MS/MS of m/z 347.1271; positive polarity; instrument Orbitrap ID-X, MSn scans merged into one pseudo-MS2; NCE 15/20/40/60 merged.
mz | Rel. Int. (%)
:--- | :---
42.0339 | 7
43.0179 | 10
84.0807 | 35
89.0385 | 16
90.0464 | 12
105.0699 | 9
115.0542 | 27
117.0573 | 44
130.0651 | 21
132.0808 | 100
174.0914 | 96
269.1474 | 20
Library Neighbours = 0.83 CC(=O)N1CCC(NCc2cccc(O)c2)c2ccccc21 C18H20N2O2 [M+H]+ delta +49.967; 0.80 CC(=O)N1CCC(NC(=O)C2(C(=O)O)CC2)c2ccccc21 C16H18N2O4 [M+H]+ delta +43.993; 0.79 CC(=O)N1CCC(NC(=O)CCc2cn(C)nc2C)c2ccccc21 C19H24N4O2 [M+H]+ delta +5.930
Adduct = [M+H]+
Formula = C17H19ClN4O2
Smiles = c1c(Cl)cnn1CCC(=O)NC1CCN(C(C)=O)c2ccccc21
